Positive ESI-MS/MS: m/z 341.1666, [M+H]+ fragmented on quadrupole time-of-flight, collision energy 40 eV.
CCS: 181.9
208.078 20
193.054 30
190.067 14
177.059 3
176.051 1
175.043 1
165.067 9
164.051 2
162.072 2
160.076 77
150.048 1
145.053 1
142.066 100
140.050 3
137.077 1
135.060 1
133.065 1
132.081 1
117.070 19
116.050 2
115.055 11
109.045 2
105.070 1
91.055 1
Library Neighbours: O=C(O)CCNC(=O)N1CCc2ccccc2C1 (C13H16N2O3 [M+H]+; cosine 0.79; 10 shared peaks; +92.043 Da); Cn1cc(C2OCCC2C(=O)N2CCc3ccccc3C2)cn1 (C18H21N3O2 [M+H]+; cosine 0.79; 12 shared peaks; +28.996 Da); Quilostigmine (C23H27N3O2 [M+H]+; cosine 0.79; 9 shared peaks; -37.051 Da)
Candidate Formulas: C20H21FN2O2 (+1.8 ppm), C19H26ClFO2 (-3.6 ppm), C15H24N4O3S (+7.1 ppm); 45 CHNOPSFCl formulas within 10 ppm
Formula: C20H21FN2O2
Fragments: 208.078 C11H11FNO2+; 193.054 C10H8FNO2+; 190.067 C11H9FNO+; 177.059 C10H8FNO+; 142.066 C10H8N+
Smiles: COc1cc2c(cc1F)CN(C(=O)N1CCc3ccccc3C1)CC2
